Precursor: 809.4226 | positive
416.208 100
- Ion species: [2M+Na]+
- Empirical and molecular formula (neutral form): C22H27N5O2
- MS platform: Bruker timsTOF Pro 2
- Energy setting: 60 eV
- Collision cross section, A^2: 269.5
